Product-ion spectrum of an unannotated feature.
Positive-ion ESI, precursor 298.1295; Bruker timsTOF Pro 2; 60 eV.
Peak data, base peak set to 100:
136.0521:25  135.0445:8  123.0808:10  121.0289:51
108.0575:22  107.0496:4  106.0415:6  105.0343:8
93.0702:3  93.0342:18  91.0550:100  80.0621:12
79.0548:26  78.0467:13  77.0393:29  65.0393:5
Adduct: [M+H]+
Neutral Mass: 297.1212
Precursor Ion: C14H20NO6+
Fragments: 136.0521 C8H8O2+, 91.0550 C7H7+, 77.0393 C6H5+
Diagnostic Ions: 135.0445 = methylenedioxybenzyl or methoxybenzoyl; 105.0343 = benzoyl; 77.0393 = phenyl
Formula: C14H19NO6
Rdbe: 6
Groups: carboxylic acid; amide; alcohol; methoxy; benzene ring
Smiles: COc1cc(C(=O)NCC(C)(O)C(=O)O)cc(OC)c1C
